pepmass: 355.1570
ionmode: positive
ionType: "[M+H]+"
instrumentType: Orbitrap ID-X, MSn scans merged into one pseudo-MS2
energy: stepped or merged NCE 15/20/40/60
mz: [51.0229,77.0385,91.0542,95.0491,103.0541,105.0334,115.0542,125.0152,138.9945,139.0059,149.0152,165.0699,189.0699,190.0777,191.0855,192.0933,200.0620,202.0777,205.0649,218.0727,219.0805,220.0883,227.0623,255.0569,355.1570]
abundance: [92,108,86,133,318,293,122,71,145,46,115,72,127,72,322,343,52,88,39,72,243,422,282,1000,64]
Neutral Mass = 354.1499
Precursor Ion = C21H24ClN2O+
Fragments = 255.0569 C16H12ClO+, 227.0623 C15H12Cl+, 220.0883 C13H15ClN+, 219.0805 C16H11O+, 192.0933 C15H12+, 191.0855 C15H11+, 105.0334 C7H5O+, 103.0541 C8H7+
Formula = C21H23ClN2O
Rdbe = 11
Groups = tertiary amine; benzene ring; piperazine; aryl chloride
Name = 1-(8-chloro-4-phenyl-2,3-dihydro-1-benzoxepin-5-yl)-4-methylpiperazine
Smiles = CN1CCN(C2=C(c3ccccc3)CCOc3cc(Cl)ccc32)CC1
